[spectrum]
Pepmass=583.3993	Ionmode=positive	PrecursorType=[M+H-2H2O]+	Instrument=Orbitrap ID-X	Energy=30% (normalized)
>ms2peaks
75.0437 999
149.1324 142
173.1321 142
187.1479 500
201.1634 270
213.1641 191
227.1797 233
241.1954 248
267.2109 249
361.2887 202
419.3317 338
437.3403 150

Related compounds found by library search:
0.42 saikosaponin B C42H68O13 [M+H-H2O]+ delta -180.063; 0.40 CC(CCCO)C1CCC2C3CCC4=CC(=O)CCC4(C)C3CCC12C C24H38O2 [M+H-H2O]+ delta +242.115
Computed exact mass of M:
618.4132
So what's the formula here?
C36H58O8
Composition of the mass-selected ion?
C36H55O6+
Which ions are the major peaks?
419.3317 C30H43O+, 267.2109 C20H27+, 201.1634 C15H21+, 187.1479 C14H19+, 75.0437 C3H7O2+
Biosynthesis-based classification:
Terpenoids / Triterpenoids
Please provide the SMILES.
CC1OC(OC2CCC3(C)C(CCC4(C)C3C=CC35OCC6(CCC(C)(C)CC63)C(O)CC45C)C2(C)CO)C(O)C(O)C1O
